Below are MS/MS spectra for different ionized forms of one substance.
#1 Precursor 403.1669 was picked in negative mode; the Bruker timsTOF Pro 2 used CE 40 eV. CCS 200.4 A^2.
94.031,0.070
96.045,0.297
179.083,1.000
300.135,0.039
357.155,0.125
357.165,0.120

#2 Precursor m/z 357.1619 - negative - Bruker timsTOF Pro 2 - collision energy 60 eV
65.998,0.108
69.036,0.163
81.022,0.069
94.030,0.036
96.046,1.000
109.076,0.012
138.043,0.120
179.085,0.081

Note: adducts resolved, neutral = 358.1687 from 403.1669 as [M+HCOO]-; 358.1692 from 357.1619 as [M-H]-.
Which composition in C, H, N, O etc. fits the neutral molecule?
C23H22N2O2
Give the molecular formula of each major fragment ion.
from the [M-H]- precursor, 179.085 C14H11-, 138.043 C6H6N2O2-, 96.046 C5H6NO-, 81.022 C4H3NO-, 69.036 C4H5O-
Translate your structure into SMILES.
Cc1noc(C)c1C(=O)NCC1CC2c3ccccc3C1c1ccccc12
